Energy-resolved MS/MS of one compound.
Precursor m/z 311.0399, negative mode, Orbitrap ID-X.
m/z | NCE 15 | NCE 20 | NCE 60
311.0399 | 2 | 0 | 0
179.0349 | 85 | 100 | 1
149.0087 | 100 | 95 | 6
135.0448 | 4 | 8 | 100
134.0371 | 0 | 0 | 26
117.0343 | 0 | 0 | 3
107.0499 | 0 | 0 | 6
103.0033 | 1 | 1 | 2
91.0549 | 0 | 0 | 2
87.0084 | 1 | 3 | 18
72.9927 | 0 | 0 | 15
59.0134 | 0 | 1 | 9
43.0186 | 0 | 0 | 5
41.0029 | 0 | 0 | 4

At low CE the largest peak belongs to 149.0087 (C4H5O6-); by high CE, 135.0448 (C8H7O2-) is largest.
1. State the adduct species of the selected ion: [M-H]-
2. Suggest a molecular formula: C13H12O9
3. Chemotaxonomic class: Phenylpropanoids and polyketides > Cinnamic acids and derivatives > Hydroxycinnamic acids and derivatives
4. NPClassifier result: Shikimates and Phenylpropanoids / Phenylpropanoids (C6-C3)
5. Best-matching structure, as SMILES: O=C(C=Cc1ccc(O)c(O)c1)OC(C(=O)O)C(O)C(=O)O
6. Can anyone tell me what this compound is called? caftaric acid
7. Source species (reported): Vitis vinifera, Echinacea purpurea, among others
